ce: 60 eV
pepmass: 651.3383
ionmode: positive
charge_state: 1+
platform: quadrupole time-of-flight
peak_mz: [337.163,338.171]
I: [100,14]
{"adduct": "[2M+Na]+", "neutral_mass": "314.1743", "formula": "C17H22N4O2"}
